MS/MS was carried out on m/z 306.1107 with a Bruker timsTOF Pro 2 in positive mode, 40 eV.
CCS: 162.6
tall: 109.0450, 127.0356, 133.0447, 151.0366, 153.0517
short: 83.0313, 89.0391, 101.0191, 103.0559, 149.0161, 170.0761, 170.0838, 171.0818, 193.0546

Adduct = [M+H-H2O]+
Precursor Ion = C17H15F3NO+
Fragments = 133.0447 C9H6F+, 127.0356 C7H5F2+, 109.0450 C7H6F+
Diagnostic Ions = 109.0450 = fluorobenzyl
Formula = C17H16F3NO2
Groups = amide; alcohol; benzene ring; aryl fluoride
Smiles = O=C(Cc1ccccc1F)NCC(O)Cc1ccc(F)cc1F
